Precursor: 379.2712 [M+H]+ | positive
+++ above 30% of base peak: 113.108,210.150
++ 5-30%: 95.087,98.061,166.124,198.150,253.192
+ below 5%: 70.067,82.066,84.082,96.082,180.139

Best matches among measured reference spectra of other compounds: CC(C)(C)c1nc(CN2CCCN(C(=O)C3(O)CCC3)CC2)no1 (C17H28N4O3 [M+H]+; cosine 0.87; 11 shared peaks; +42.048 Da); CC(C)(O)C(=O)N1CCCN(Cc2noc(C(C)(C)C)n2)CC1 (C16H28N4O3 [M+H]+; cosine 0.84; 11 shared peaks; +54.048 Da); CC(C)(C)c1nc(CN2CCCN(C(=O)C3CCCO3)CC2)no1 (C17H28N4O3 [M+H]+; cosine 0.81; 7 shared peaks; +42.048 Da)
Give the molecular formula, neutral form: C20H34N4O3
Note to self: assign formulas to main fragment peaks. 253.192 C14H25N2O2+; 210.150 C12H20NO2+; 198.150 C11H20NO2+; 113.108 C6H13N2+; 95.087 C7H11+
Inferred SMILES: CC(C)(C)c1nc(CN2CCCN(C(=O)C(O)C3CCCCC3)CC2)no1
MS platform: Bruker timsTOF Pro 2
Energy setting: 40 eV
CCS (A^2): 196.0
